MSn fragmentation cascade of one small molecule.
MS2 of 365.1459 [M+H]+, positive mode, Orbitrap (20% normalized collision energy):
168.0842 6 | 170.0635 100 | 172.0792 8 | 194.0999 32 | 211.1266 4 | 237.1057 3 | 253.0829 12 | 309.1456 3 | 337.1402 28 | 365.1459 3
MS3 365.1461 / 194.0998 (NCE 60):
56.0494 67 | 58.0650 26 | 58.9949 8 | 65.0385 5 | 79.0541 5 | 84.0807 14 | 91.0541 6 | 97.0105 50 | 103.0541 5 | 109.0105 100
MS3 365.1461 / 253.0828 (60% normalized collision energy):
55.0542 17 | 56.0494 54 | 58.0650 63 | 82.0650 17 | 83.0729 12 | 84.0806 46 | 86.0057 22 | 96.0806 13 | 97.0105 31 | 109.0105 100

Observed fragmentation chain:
C17H25N4OS2+, minus C6H9N3OS gives C11H16NS+
FORMULA	C17H24N4OS2
SMILES	CCCc1nnsc1C(=O)NCCN1CCC(c2cccs2)CC1
